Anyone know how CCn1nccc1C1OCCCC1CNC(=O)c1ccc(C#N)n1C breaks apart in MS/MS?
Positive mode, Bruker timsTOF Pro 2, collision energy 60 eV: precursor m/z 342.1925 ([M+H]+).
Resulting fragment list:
strong (>30%): 133.041 [C7H5N2O+]
medium (5-30%): 78.034 [C5H4N+] 80.050 [C5H6N+] 81.045 [C4H5N2+] 94.066 [C6H8N+] 105.045 [C6H5N2+] 107.061 [C6H7N2+] 109.077 [C6H9N2+] 119.061 [C7H7N2+] 121.077 [C7H9N2+] 135.093 [C8H11N2+] 181.134 [C10H17N2O+]
weak (<5%): 77.039 [C6H5+] 91.055 108.082 147.093 [C9H11N2+]
